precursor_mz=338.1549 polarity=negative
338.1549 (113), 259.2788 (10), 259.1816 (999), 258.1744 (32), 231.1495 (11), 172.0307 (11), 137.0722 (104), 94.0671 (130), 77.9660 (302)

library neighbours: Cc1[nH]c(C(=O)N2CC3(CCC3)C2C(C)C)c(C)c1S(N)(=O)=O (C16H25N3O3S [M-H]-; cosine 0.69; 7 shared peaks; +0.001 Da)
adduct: [M-H]-
neutral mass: 339.1617
formula: C16H25N3O3S
fragments: 259.1816 C16H23N2O-; 258.1744 C16H22N2O-; 137.0722 C7H9N2O-; 94.0671 C6H8N-; 77.9660 NO2S-
rdbe: 6
smiles: Cc1[nH]c(C(=O)N2CCCC2C2CCCC2)c(C)c1S(N)(=O)=O
name: 5-(2-cyclopentylpyrrolidine-1-carbonyl)-2,4-dimethyl-1H-pyrrole-3-sulfonamide
instrument: Bruker timsTOF Pro 2
collision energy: 40 eV
ccs: 183.9
